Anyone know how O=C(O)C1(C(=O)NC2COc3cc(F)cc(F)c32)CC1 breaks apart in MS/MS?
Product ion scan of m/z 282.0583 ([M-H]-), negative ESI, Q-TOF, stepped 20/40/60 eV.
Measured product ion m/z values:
[
- 84.0461 (12) C4H6NO-;
- 89.0037 (10) C6HO-;
- 95.0307 (4) C6H4F-;
- 125.0399 (4);
- 129.0163 (32) C6H3F2O-;
- 142.0243 (9) C7H4F2O-;
- 143.0316 (8) C7H5F2O-;
- 149.0285 (5) C8H4FNO-;
- 150.0362 (13) C8H5FNO-;
- 151.0204 (15);
- 153.0157 (4) C8H3F2O-;
- 154.0114 (4) C7H2F2NO-;
- 170.0422 (3) C8H6F2NO-;
- 175.0564 (6);
- 192.0473 (7);
- 193.0478 (9) C11H7F2O-;
- 195.0630 (30);
- 218.0627 (41) C12H9FNO2-;
- 238.0686 (100) C12H10F2NO2-;
- 282.0592 (11) C13H10F2NO4-
]
